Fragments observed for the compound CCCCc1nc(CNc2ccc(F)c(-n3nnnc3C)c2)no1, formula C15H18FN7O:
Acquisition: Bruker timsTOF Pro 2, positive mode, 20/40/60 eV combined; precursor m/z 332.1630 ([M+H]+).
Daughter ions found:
332.163; 0.13 (C15H19FN7O+),
200.094; 0.42,
178.078; 1.00 (C9H9FN3+),
173.083; 0.15 (C9H9N4+),
165.070; 0.11,
150.059; 0.51,
149.052; 0.17,
131.061; 0.10
